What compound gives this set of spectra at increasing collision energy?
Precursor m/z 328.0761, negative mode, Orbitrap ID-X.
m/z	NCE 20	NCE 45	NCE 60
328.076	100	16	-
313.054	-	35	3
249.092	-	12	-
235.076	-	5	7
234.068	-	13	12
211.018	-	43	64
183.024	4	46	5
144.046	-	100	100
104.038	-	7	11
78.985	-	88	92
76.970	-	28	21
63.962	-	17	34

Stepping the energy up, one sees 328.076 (C16H14N3O3S-) lose its lead to 144.046 (C9H6NO-).
Which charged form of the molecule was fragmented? [M-H]-. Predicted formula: C16H15N3O3S. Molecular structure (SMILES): Cc1nn(-c2ccc(NS(C)(=O)=O)cc2)c(=O)c2ccccc12.
